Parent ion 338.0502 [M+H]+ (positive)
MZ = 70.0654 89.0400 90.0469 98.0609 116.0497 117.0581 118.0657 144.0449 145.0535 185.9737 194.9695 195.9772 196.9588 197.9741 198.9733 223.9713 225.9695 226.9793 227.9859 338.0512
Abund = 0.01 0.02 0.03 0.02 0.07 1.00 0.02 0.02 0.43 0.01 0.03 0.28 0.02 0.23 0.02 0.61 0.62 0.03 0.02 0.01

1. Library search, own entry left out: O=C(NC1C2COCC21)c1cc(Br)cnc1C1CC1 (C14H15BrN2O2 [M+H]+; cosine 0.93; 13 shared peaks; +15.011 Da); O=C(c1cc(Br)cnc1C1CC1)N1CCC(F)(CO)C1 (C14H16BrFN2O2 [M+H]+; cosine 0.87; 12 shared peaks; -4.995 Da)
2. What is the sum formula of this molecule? C14H16BrN3O2
3. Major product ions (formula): 223.9713 C9H7BrNO+, 145.0535 C9H7NO+, 117.0581 C8H7N+
4. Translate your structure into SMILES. NC(=O)C1CCN(C(=O)c2cc(Br)cnc2C2CC2)C1
5. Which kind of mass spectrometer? Bruker timsTOF Pro 2
6. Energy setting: 40 eV
7. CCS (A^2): 167.8
